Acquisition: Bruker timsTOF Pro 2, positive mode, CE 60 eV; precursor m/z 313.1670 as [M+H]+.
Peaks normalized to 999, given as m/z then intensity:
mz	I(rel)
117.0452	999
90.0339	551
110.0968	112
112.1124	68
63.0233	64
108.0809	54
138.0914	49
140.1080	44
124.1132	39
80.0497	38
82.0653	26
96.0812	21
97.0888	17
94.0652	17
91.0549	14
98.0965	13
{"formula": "C17H20N4O2", "smiles": "Cc1nc(C(=O)N2CCC3(CCCN(C)C3=O)C2)ccc1C#N", "name": "2-methyl-6-{7-methyl-6-oxo-2,7-diazaspiro[4.5]decane-2-carbonyl}pyridine-3-carbonitrile"}
